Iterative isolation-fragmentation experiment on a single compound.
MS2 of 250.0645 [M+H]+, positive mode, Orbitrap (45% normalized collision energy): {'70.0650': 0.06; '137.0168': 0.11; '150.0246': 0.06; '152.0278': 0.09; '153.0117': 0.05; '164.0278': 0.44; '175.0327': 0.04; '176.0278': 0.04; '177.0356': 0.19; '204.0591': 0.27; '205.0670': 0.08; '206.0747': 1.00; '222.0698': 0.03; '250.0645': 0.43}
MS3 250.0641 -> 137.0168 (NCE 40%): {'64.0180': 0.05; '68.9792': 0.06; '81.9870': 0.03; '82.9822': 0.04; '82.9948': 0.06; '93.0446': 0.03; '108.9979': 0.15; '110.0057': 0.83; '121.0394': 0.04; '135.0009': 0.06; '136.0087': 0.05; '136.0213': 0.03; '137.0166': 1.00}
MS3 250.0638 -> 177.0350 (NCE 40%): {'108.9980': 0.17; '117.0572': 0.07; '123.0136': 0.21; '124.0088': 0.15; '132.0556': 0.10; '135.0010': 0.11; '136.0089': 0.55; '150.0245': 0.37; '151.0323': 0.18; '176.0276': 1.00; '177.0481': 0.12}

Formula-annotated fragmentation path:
C11H12N3O2S+ -(C5H7NO2)-> C6H5N2S+
C11H12N3O2S+ -(C3H5O2)-> C8H7N3S+
Molecular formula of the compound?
C11H11N3O2S
Which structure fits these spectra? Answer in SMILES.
O=C(O)C1CCCN1c1ncnc2sccc12
